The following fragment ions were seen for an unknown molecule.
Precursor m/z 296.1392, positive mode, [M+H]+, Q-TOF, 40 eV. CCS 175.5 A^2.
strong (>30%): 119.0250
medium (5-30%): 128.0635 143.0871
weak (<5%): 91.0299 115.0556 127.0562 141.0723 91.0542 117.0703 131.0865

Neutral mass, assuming [M+H]+: 296.1392 - 1.0073 = 295.1319 Da.
Mass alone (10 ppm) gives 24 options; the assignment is C17H17N3O2, error -0.5 ppm, RDBE 11.
Annotated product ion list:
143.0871 C11H11+, loss of C6H7N3O2
128.0635 C10H8+, loss of C7H10N3O2
119.0250 C6H3N2O+, loss of C11H15NO
115.0556 C9H7+, loss of C8H11N3O2
91.0299 C5H3N2+, loss of C12H15NO2
Structural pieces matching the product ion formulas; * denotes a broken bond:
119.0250 *C(=O)c1c[nH]c(C#N)c1
91.0299 *c1c[nH]c(C#N)c1
Verdict: N#Cc1cc(C(=O)NCC2CCOC2c2ccccc2)c[nH]1 (formula C17H17N3O2).
Spatial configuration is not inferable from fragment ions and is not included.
